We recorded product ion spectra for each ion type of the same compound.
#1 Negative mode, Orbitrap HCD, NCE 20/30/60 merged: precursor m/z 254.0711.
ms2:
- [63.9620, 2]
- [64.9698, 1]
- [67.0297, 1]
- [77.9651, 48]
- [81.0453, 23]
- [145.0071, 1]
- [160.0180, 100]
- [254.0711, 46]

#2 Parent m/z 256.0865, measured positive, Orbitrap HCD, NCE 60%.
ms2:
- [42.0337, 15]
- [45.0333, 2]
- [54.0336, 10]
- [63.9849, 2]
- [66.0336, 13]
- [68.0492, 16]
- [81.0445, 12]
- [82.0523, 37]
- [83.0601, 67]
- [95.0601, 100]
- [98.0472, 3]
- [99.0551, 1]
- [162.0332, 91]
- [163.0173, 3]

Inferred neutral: 255.0784 from 254.0711 as [M-H]-, 255.0792 from 256.0865 as [M+H]+
Question: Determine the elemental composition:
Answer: C9H13N5O2S
Question: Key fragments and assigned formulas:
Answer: from the [M+H]+ precursor, 162.0332 C4H8N3O2S+; 95.0601 C5H7N2+; 83.0601 C4H7N2+; 82.0523 C4H6N2+; 66.0336 C4H4N+
Question: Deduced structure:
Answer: Cc1[nH]ncc1CNS(=O)(=O)c1cn(C)cn1
